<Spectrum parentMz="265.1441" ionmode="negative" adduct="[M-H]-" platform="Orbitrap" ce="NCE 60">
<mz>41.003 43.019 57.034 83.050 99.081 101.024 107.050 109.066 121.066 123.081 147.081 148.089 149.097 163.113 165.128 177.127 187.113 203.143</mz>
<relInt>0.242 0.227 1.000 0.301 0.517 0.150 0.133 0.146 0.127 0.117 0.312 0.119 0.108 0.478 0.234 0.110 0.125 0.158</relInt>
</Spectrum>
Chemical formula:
C15H22O4
Connectivity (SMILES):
CC1C(=O)CC2C3C(O)CC(C(=O)O)C12CC3(C)C
